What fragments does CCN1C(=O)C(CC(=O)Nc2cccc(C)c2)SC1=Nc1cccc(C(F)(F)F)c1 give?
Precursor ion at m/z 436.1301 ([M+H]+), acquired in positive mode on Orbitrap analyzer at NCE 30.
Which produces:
ProductMz | Intensity
329.056 | 100
249.066 | 59
188.070 | 43
301.062 | 37
436.130 | 13
55.018 | 13
126.054 | 11
247.052 | 10
162.052 | 7
